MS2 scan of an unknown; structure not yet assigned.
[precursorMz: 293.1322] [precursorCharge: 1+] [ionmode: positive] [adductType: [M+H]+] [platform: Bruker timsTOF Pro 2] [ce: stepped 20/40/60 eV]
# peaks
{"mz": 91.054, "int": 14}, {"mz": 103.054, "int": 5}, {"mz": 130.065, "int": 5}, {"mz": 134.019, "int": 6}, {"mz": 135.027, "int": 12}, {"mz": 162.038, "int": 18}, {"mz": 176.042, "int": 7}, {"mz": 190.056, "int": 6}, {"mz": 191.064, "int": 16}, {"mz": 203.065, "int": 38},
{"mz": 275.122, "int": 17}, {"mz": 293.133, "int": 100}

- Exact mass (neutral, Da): 292.1245
- Which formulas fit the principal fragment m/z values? 275.122 C15H19N2OS+, 203.065 C11H11N2S+, 191.064 C10H11N2S+, 190.056 C10H10N2S+, 176.042 C9H8N2S+, 162.038 C9H8NS+
- Neutral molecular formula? C15H20N2O2S
- Suggested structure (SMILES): CN(CC(C)(CO)CO)c1ncc(-c2ccccc2)s1
